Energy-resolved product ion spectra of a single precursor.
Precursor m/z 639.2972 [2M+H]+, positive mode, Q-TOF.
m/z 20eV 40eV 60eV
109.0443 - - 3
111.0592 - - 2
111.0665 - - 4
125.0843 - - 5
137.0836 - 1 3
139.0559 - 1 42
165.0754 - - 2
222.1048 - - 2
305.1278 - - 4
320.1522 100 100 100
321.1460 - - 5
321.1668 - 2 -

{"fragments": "320.1522 C15H19FN5O2+, 139.0559 C8H8FO+", "formula": "C15H18FN5O2", "smiles": "COc1ccc(F)cc1CNC(=O)C1Cn2c(C)nnc2CN1"}
